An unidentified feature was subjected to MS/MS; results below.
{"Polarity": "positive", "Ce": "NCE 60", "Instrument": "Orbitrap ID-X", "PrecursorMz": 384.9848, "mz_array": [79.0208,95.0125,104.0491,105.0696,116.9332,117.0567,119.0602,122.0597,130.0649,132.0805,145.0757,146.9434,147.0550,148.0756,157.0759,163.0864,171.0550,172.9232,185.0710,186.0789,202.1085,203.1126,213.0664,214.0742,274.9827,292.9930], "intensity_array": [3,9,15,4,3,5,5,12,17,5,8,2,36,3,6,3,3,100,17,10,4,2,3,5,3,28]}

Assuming [M+H]+, what neutral mass results? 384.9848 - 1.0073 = 383.9775 Da.
The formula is C14H13BrN2O4S (-1.1 ppm, RDBE 9).
Here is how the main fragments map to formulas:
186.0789 C11H10N2O+, loss of C3H4BrO3S
185.0710 C11H9N2O+, loss of C3H5BrO3S
172.9232 C5H2BrO2+, loss of C9H12N2O2S
147.0550 C8H7N2O+, loss of C6H7BrO3S
145.0757 C9H9N2+, loss of C5H5BrO4S
130.0649 C9H8N+, loss of C5H6BrNO4S
122.0597 C7H8NO+, loss of C7H6BrNO3S
104.0491 C7H6N+, loss of C7H8BrNO4S
95.0125 C5H3O2+, loss of C9H11BrN2O2S
We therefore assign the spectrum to Brc1ccc(C(=O)Nc2cccc(N3CCCS3(=O)=O)c2)o1, a compound of formula C14H13BrN2O4S.
